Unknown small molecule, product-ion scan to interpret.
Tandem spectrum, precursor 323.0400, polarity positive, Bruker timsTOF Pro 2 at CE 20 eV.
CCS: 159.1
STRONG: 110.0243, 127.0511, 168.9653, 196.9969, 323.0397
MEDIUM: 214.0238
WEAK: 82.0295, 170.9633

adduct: [M+H]+
formula: C14H15BrN2O2
smiles: CC(Cc1ccccc1Br)NC(=O)Cc1ccon1
